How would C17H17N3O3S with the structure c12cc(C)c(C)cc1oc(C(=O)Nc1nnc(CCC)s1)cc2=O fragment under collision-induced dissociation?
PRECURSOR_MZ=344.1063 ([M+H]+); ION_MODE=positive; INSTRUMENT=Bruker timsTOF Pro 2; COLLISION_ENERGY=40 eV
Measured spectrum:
#m/z	интенсивность	отнесение
105.0705	0.08
117.0706	0.09	C9H9+
119.0862	0.05
127.0329	0.03	C5H7N2S+
145.0652	0.02	C10H9O+
149.0603	0.02
160.0763	0.07	C10H10NO+
161.0632	0.04
170.0392	0.19	C6H8N3OS+
175.0759	1.00	C11H11O2+
215.0825	0.09
216.0662	0.03	C12H10NO3+
257.1298	0.10
260.0386	0.02
301.1019	0.02
344.1070	0.02	C17H18N3O3S+
Ion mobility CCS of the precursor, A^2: 185.9
